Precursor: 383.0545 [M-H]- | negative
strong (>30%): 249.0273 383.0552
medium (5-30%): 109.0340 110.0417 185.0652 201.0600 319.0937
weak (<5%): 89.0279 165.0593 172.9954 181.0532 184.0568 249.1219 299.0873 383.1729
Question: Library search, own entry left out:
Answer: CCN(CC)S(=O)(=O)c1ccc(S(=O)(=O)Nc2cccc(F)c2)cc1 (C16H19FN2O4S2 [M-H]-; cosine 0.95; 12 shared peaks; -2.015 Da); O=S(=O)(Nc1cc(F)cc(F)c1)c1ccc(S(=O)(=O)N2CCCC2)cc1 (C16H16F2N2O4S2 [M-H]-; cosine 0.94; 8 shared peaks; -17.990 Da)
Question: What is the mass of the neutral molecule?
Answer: 384.0614
Question: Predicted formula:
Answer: C16H17FN2O4S2
Question: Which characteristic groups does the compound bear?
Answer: aniline nitrogen; sulfonamide; benzene ring; pyrrolidine; aryl fluoride
Question: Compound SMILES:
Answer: O=S(=O)(Nc1cccc(F)c1)c1ccc(S(=O)(=O)N2CCCC2)cc1
Question: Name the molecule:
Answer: N-(3-fluorophenyl)-4-(pyrrolidine-1-sulfonyl)benzene-1-sulfonamide
Question: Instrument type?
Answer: Bruker timsTOF Pro 2
Question: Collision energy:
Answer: stepped 20/40/60 eV
Question: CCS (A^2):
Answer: 178.4
